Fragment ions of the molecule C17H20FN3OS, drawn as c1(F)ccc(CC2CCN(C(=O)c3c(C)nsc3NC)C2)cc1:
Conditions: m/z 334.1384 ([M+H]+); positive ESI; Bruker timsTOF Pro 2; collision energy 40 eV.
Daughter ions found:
Major (30-100%) | 155.028 [C6H7N2OS+]
Moderate (5-30%) | 180.119 [C11H15FN+], 114.001, 128.017 [C5H6NOS+]
Minor (0-5%) | 109.045 [C7H6F+], 86.007, 163.093 [C11H12F+], 82.029 [C4H4NO+], 135.061 [C9H8F+], 74.007
CCS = 176.0
